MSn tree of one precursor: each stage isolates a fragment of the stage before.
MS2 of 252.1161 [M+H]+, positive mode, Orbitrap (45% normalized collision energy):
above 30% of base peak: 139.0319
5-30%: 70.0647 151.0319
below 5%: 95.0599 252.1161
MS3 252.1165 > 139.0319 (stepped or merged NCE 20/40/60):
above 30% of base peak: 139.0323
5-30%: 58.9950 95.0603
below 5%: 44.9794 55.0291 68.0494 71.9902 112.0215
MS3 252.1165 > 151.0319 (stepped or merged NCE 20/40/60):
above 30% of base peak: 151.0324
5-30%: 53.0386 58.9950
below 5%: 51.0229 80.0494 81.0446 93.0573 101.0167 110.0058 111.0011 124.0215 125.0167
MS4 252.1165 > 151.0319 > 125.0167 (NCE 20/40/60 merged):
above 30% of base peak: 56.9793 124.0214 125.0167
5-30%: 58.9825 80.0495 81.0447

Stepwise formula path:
C12H18N3OS+ -(C6H11NO)-> C6H7N2S+
C12H18N3OS+ -(C5H11NO)-> C7H7N2S+ -(C2H2)-> C5H5N2S+
1. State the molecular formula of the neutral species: C12H17N3OS
2. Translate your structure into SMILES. Cc1nc2sccn2c1CNC1CCOCC1
